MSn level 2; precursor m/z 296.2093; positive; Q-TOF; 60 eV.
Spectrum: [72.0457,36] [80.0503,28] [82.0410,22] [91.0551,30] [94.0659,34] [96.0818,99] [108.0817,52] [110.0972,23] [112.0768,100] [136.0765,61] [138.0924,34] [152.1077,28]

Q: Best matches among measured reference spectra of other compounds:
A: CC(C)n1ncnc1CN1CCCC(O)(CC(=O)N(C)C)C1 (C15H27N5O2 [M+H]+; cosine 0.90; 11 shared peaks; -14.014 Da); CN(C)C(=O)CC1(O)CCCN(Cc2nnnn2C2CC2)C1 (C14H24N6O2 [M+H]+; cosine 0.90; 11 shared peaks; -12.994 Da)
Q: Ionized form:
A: [M+H]+
Q: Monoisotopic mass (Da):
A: 295.2008
Q: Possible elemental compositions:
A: C12H30N3O3P (-1.5 ppm), C14H25N5O2 (+4.1 ppm), C9H26ClN9 (+7.0 ppm), C11H29N5O2S (-7.4 ppm), C19H25N3 (-9.6 ppm); 9 CHNOPSFCl formulas within 10 ppm
Q: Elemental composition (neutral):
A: C14H25N5O2
Q: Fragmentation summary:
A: 136.0765 C8H10NO+; 112.0768 C6H10NO+; 108.0817 C7H10N+; 96.0818 C6H10N+; 72.0457 C3H6NO+
Q: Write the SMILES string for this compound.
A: CCn1nncc1CN1CCCC(O)(CC(=O)N(C)C)C1
